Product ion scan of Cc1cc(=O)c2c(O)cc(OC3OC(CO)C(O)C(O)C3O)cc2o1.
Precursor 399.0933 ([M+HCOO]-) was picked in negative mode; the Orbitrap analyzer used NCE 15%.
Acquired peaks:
44.9981 22 CHO2-
191.0348 100 C10H7O4-
353.0855 29 C16H17O9-
399.0919 5
